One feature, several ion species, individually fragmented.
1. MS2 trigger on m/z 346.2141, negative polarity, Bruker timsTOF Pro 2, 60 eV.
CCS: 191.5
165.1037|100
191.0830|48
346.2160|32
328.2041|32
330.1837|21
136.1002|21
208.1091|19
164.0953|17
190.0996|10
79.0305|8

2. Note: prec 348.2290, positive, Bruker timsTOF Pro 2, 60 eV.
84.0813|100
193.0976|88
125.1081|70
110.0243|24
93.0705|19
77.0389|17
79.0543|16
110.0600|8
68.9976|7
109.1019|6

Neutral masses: 347.2214 from 346.2141 as [M-H]-, 347.2217 from 348.2290 as [M+H]+.
Formula	C19H29N3O3
Fragments	from the [M-H]- precursor, 330.1837 C18H24N3O3-, 328.2041 C19H26N3O2-, 208.1091 C10H14N3O2-, 191.0830 C10H11N2O2-, 165.1037 C9H13N2O-
Smiles	Cc1nc(C(C)(C)C)[nH]c(=O)c1C(=O)N1CCC2(O)CCCCC2C1
